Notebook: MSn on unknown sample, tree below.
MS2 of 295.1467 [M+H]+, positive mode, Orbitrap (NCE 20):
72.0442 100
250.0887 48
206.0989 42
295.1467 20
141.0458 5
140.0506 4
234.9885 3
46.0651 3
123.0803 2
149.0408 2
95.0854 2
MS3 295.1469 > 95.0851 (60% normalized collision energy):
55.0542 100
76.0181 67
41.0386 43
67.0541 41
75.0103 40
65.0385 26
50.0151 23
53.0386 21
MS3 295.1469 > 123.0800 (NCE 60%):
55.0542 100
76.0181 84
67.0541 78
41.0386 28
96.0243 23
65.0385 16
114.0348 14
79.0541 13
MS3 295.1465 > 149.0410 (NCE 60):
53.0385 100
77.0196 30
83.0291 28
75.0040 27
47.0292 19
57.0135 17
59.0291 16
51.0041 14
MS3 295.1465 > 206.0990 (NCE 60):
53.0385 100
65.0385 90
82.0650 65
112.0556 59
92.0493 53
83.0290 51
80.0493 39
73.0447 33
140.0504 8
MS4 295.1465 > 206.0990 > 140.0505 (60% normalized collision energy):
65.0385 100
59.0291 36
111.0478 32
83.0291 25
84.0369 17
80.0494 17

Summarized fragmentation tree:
C12H21F2N2O4+ -(C6H14N2O2)-> C6H7F2O2+
C12H21F2N2O4+ -(C3H7NO2)-> C9H14F2NO2+
Elemental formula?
C12H20F2N2O4
Candidate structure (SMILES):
CCOC(=O)C(F)(F)C1(O)CCN(C(=O)N(C)C)CC1
